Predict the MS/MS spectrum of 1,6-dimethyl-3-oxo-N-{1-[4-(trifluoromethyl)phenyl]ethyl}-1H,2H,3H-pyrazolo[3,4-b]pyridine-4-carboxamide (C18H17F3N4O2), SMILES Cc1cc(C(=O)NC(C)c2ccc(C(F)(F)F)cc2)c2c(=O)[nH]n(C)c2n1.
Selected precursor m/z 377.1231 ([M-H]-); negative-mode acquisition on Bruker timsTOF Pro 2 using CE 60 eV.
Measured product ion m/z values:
147.044[100] <C7H6F3->
161.059[51] <C8H8F3->
118.030[43]
91.043[17]
90.035[16]
145.027[9] <C7H4F3->
133.041[9] <C7H5N2O->
146.036[5] <C7H4N3O->
152.031[3] <C8H4F2N->
248.071[2]
CCS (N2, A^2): 190.4
